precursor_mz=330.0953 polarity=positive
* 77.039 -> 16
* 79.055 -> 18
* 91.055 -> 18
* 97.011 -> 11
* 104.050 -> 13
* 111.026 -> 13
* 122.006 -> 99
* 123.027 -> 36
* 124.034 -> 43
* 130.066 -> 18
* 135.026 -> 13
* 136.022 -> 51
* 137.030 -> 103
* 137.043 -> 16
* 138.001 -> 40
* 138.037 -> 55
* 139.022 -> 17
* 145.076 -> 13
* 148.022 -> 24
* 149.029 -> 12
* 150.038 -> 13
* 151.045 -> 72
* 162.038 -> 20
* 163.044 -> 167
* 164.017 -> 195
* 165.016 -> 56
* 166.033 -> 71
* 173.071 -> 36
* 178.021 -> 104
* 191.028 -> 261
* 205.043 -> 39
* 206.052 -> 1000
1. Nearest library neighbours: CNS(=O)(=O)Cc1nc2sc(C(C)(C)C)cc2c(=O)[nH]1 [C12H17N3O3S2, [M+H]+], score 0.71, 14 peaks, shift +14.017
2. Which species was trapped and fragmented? [M+H]+
3. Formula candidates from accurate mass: C13H19N3O3S2 (+3.8 ppm), C12H21ClFNO4S (+5.0 ppm), C13H11F4N5O (-5.9 ppm); 67 CHNOPSFCl formulas within 10 ppm
4. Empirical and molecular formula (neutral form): C13H19N3O3S2
5. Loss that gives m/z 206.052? C3H10NO2S
6. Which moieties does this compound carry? sulfonamide, thiophene, pyrimidine
7. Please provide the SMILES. CN(C)S(=O)(=O)Cc1nc2sc(C(C)(C)C)cc2c(=O)[nH]1
8. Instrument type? Bruker timsTOF Pro 2
9. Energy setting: 60 eV
